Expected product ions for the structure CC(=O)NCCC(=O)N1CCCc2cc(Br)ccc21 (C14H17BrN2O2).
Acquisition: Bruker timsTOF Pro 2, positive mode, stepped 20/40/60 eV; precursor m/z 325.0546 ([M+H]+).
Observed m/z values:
tall: 72.0446 [C3H6NO+]	114.0551 [C5H8NO2+]
medium: 183.9764 [C7H7BrN+]	212.0066 [C9H11BrN+]
short: 133.0894 [C9H11N+]
